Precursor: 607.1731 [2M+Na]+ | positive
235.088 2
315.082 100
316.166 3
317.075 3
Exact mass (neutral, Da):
292.0915
What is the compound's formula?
C11H20N2O3S2
Q: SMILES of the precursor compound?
CS(=O)(=O)C1CCN(C(=O)NCC2CCCS2)C1
Instrument:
Bruker timsTOF Pro 2
Collision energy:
stepped 20/40/60 eV
CCS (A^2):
227.2
